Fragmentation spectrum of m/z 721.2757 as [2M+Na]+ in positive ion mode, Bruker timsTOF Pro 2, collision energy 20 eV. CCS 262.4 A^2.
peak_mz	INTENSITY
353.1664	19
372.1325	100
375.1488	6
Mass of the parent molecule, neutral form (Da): 349.1426. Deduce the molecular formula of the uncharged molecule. C20H19N3O3.
